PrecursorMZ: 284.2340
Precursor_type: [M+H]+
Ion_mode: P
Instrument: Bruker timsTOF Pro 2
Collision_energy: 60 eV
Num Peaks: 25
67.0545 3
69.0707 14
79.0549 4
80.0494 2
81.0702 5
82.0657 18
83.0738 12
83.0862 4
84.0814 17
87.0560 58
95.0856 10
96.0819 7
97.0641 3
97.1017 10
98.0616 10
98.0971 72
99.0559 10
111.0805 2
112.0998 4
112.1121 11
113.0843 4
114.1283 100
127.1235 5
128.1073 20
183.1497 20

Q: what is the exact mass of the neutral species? 283.2260
Which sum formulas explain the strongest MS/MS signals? 114.1283 C7H16N+, 98.0971 C6H12N+, 87.0560 C3H7N2O+
What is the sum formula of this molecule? C15H29N3O2
Molecular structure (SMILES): CC1CCN(C(=O)NCCNC(=O)C(C)(C)C)CC1C
